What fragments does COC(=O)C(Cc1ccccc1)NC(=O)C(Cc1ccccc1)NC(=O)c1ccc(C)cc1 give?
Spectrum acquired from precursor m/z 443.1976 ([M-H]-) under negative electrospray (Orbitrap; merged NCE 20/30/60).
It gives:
s (> 30 %): 134.0601 [C8H8NO-], 276.1008 [C18H14NO2-], 41.9979 [CNO-], 308.1269 [C19H18NO3-]. m (5–30 %): 116.0496 [C8H6N-], 367.1788, 140.0493 [C10H6N-], 146.0598 [C9H8NO-].
